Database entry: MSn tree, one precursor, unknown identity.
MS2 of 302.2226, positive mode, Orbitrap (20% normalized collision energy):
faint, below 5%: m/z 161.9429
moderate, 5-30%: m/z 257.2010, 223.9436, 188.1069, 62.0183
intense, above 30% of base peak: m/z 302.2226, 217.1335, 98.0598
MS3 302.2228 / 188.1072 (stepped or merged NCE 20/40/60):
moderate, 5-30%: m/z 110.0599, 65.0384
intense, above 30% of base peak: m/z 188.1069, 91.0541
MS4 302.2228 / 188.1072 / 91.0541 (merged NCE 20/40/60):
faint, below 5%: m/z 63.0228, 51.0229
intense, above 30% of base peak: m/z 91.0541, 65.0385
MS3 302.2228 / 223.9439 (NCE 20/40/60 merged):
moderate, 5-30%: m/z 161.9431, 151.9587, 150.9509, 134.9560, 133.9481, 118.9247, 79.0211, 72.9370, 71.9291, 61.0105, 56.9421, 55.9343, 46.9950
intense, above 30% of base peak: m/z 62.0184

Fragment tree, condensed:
C18H28N3O+, minus C6H14N2 gives C12H14NO+, minus C5H7NO gives C7H7+
Q: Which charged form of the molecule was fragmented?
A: [M+H]+
Q: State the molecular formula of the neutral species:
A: C18H27N3O
Q: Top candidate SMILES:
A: NC(=O)C1(N2CCCCC2)CCN(Cc2ccccc2)CC1
